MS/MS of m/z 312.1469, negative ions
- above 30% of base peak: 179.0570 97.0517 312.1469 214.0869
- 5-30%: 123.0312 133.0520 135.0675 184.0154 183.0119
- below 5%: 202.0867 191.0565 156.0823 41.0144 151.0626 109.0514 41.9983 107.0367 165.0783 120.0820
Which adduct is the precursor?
[M-H]-
Predicted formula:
C16H19N5O2
Major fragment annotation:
214.0869 C13H12NO2-; 179.0570 C7H7N4O2-; 97.0517 C3H5N4-
Annotated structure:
CCc1ccccc1N1CC(C(=O)Nc2n[nH]c(C)n2)CC1=O
MS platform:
Orbitrap ID-X
Collision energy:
stepped or merged NCE 20/30/60
